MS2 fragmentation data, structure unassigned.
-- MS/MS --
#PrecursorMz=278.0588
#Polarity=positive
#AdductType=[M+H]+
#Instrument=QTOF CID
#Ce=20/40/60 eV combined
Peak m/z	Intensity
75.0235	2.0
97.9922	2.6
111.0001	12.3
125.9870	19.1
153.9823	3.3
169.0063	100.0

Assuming [M+H]+, subtracting the adduct gives 278.0588 - 1.0073 = 277.0515 Da for the neutral.
Note: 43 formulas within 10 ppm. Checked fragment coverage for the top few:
C9H9F2N3O5 +1.8 ppm, 100%
C14H12ClNO3 +3.4 ppm, 100%
C13H12NO4P +4.1 ppm, 100%
C9H13Cl2N5O +6.5 ppm, 100%
No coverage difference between C14H12ClNO3 and C9H9F2N3O5 was observed; formula = C14H12ClNO3 (+3.4 ppm, RDBE 9).
Sub-formulas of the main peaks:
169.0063 C8H6ClO2+, loss of C6H7NO
153.9823 C7H3ClO2+, loss of C7H10NO
125.9870 C6H3ClO+, loss of C8H10NO2
111.0001 C6H4Cl+, loss of C8H9NO3
Spectrum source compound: COc1cc(Cl)ccc1C(=O)OCc1ccccn1, C14H12ClNO3.
